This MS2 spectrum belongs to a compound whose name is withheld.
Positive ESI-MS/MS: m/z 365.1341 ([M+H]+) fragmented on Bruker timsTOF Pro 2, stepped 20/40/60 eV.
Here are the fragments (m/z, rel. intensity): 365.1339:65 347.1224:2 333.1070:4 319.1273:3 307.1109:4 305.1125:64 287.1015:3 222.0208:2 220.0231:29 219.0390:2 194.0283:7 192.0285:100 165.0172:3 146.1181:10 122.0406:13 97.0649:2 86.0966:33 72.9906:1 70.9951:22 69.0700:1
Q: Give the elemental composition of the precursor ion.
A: C18H22FN2O3S+
Q: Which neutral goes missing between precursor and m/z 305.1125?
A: C2H4O2
Q: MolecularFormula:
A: C18H21FN2O3S
Q: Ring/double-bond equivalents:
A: 9
Q: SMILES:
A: O=C(OC)C(CC(C)C)NC(=O)Cc1csc(-c2ccc(F)cc2)n1
Q: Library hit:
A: methyl 2-{2-[2-(4-fluorophenyl)-1,3-thiazol-4-yl]acetamido}-4-methylpentanoate
